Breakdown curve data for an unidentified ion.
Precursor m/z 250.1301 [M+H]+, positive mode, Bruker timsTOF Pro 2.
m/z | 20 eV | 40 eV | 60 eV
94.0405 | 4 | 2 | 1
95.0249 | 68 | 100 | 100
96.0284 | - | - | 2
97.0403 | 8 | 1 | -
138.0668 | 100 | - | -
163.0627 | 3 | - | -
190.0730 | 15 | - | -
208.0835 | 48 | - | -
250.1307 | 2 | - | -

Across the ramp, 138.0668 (C6H8N3O+) is the base peak at the low end and 95.0249 (C4H3N2O+) at the high end.
Formula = C11H15N5O2
Smiles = CC(NC(=O)c1ccnn1C(C)C)c1ncon1
Name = N-[1-(1,2,4-oxadiazol-3-yl)ethyl]-1-(propan-2-yl)-1H-pyrazole-5-carboxamide
